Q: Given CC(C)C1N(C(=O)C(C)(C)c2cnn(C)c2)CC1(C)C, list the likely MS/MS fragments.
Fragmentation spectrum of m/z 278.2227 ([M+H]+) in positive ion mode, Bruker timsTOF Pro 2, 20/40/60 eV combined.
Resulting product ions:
82.0654 <26> C5H8N+ / 83.0605 <98> C4H7N2+ / 95.0607 <112> / 109.0764 <21> C6H9N2+ / 123.0923 <1000> C7H11N2+ / 180.1141 <65> C9H14N3O+ / 278.2234 <218> C16H28N3O+
